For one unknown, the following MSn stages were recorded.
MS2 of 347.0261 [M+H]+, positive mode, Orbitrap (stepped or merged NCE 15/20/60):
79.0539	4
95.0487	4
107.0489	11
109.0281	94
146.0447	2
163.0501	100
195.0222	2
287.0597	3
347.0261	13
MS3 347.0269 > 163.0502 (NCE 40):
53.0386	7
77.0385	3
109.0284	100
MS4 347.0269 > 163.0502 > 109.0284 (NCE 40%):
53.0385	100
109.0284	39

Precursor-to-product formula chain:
C14H11N4O3S2+ -(C6H4N2OS2)-> C8H7N2O2+ -(C2H2N2)-> C6H5O2+
Question: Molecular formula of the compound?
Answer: C14H10N4O3S2
Question: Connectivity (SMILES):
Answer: Cc1ccc(-c2nnc(CSc3nnc(-c4cccs4)o3)o2)o1
